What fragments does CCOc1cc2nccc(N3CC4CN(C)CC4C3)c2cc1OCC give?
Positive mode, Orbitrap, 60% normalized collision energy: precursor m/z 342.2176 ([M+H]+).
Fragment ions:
44.0492;0.05
58.0647;0.15
82.0646;0.04
110.0959;0.03
125.1068;0.05
134.0594;0.05
161.0464;0.06
162.0543;1.00
174.0544;0.40
189.0652;0.08
190.0856;0.45
201.0652;0.06
203.0807;0.04
215.0810;0.08
218.1170;0.12
229.0966;0.06
241.0964;0.03
244.1075;0.06
257.1277;0.04
298.1545;0.07
